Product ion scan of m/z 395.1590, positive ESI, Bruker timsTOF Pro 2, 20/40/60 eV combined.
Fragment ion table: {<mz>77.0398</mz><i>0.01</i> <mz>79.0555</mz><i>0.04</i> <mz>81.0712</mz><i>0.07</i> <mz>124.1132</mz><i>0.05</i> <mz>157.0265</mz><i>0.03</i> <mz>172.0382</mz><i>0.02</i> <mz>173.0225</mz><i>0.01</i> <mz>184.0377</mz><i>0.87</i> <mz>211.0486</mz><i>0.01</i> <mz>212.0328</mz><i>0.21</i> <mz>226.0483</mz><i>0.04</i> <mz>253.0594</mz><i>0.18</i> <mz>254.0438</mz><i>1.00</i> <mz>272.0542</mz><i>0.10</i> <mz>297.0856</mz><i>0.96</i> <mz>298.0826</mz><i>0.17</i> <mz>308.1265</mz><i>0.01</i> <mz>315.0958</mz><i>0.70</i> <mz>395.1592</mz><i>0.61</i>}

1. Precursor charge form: [M+H]+
2. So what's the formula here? C20H21F3N2O3
3. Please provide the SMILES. Cc1oc(-c2cccc(C(F)(F)F)c2)nc1C(=O)N1CCOC2(CCCC2)C1
4. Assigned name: 9-{5-methyl-2-[3-(trifluoromethyl)phenyl]-1,3-oxazole-4-carbonyl}-6-oxa-9-azaspiro[4.5]decane
